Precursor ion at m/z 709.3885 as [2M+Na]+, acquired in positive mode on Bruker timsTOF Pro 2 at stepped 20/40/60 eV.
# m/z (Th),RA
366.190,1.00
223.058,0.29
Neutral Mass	343.2008
Formula	C18H25N5O2
Fragments	366.190 C18H25N5NaO2+
